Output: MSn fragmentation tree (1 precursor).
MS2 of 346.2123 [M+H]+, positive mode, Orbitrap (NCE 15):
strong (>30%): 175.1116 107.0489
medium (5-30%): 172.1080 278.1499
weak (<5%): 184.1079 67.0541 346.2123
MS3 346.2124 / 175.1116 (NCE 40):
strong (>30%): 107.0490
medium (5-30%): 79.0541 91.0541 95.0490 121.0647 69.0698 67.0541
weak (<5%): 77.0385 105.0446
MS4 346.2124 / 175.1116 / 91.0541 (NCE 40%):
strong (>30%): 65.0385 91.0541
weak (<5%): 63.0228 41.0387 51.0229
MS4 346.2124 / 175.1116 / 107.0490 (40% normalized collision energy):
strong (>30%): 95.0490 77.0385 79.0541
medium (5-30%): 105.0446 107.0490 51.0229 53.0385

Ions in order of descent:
C19H28N3O3+, minus C7H13N3O2 gives C12H15O+, minus C5H8O gives C7H7+
C19H28N3O3+, minus C7H13N3O2 gives C12H15O+, minus C5H8 gives C7H7O+
1. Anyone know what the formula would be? C19H27N3O3
2. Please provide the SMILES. CC1CN(C(=O)NCc2ccccc2OC2CCCC2)CC(=O)N1C
